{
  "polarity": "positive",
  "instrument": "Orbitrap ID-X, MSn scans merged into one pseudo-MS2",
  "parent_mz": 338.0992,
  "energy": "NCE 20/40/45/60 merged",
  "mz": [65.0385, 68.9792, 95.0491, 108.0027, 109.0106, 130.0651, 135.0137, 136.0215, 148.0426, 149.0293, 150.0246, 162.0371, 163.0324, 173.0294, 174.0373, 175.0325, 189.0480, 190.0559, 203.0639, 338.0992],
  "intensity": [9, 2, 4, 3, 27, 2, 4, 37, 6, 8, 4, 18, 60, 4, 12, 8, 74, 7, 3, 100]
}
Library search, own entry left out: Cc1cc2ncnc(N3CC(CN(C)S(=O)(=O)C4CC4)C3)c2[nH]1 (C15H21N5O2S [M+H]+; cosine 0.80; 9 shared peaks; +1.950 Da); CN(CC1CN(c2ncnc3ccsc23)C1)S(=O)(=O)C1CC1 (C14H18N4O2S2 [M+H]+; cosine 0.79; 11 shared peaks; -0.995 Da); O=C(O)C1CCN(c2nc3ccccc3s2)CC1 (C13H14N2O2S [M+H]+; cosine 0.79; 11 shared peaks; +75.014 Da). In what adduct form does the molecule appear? [M+H]+. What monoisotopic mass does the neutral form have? 337.0919. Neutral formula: C15H19N3O2S2. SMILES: c1ccc2nc(N3CC(CN(C)S(=O)(=O)C4CC4)C3)sc2c1.
